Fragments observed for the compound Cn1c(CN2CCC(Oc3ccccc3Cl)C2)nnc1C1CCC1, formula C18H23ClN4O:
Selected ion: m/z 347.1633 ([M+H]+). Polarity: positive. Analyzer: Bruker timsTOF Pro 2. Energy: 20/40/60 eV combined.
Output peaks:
82.066 8
83.073 13
110.072 2
210.069 100
347.164 35
